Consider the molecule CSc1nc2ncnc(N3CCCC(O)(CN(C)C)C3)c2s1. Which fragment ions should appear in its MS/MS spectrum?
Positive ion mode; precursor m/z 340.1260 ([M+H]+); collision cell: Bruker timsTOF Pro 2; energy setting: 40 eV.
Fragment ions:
m/z;RelativeIntensity;assignment
277.0586;100.0;C12H13N4S2+
295.0683;11.9;C12H15N4OS2+
199.0110;11.6;C6H7N4S2+
322.1158;5.8;C14H20N5S2+
262.0334;5.4;
340.1264;5.0;C14H22N5OS2+
211.0109;4.1;C7H7N4S2+
249.0263;3.6;C10H9N4S2+
281.0529;3.4;C11H13N4OS2+
184.0007;3.0;C6H6N3S2+
225.0266;2.9;C8H9N4S2+
263.0422;2.8;C11H11N4S2+
265.0581;2.7;C11H13N4S2+
181.9854;2.7;C6H4N3S2+
247.0108;2.5;C10H7N4S2+
199.9952;2.2;
77.0392;2.1;
